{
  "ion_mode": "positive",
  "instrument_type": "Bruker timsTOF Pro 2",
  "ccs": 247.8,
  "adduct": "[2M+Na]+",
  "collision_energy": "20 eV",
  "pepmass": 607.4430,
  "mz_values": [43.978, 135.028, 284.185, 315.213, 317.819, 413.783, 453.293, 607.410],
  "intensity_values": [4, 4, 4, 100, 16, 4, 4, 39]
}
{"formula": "C16H28N4O", "smiles": "CCc1nnc(N2CCCC(CO)(C(C)C)C2)nc1CC"}
